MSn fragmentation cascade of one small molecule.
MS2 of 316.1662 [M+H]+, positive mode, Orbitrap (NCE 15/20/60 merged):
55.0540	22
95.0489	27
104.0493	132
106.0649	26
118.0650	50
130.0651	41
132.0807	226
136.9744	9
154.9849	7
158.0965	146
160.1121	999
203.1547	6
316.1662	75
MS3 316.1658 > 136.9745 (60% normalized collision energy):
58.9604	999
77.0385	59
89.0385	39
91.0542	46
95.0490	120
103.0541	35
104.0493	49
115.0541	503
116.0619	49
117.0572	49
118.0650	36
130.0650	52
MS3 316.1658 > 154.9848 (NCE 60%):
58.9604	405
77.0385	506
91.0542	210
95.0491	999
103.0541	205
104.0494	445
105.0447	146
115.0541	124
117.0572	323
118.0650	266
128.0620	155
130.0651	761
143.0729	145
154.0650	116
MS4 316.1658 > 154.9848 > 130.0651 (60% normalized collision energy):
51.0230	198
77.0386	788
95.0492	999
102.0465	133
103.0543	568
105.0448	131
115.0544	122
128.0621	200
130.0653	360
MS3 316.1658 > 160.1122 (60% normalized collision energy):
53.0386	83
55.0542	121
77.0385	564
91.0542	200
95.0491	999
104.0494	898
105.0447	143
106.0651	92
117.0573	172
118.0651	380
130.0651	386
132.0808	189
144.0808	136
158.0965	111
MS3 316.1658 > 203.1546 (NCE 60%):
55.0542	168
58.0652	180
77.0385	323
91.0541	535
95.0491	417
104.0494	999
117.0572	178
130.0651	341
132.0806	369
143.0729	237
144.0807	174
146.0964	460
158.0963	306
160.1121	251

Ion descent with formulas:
C17H22N3O3+ -(C6H8N2O3)-> C11H14N+
C17H22N3O3+ -(C4H3NO3)-> C13H19N2+
1. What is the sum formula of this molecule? C17H21N3O3
2. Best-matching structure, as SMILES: CN(Cc1nc(C(=O)O)co1)C1CCCN(c2ccccc2)C1
